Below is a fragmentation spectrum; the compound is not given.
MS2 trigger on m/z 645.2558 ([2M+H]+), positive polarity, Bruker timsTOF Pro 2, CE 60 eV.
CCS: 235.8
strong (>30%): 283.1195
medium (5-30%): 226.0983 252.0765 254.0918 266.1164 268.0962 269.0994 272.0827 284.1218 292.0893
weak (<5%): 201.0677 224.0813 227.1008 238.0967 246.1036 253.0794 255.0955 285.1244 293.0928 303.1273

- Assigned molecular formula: C15H16F2N4O2
- Connectivity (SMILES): CNC(=O)c1ccc(C)c(NC(=O)c2cn(C)nc2C(F)F)c1
- Library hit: 3-(difluoromethyl)-1-methyl-N-[2-methyl-5-(methylcarbamoyl)phenyl]-1H-pyrazole-4-carboxamide
